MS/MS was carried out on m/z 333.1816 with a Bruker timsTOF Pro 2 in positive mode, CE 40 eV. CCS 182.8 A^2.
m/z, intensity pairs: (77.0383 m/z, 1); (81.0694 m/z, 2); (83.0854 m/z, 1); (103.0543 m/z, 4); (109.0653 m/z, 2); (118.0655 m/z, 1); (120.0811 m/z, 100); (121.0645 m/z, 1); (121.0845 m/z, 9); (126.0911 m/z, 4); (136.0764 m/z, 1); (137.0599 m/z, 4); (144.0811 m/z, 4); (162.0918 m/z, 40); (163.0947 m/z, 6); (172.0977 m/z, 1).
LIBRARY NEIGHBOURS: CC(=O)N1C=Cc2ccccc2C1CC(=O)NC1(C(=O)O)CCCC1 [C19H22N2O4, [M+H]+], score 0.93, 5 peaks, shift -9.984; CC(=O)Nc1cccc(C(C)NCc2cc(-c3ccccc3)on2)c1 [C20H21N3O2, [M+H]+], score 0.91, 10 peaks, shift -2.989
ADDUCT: [M+H]+
NEUTRAL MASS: 332.1736
FORMULA: C18H24N2O4
RDBE: 8
SMILES: C1(C(=O)O)CCC(C(=O)NC(C)c2cccc(NC(C)=O)c2)CC1
